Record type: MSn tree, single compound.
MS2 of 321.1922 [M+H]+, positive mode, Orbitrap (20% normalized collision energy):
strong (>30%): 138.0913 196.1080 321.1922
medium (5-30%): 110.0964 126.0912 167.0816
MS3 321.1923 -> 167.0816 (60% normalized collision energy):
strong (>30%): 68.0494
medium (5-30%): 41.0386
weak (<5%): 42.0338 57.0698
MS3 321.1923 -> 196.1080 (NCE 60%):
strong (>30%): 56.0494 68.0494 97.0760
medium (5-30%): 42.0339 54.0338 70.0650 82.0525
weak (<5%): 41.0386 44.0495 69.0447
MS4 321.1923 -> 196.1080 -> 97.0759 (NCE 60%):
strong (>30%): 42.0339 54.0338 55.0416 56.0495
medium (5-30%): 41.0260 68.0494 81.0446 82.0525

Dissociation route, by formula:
C16H25N4O3+ -(C8H14N2O)-> C8H11N2O2+
C16H25N4O3+ -(C7H11NO)-> C9H14N3O2+ -(C4H5NO2)-> C5H9N2+
Q: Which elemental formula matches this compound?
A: C16H24N4O3
Q: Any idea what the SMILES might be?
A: CCN1C(=O)C2CN(Cc3nc(C(C)(C)C)co3)CCN2C1=O
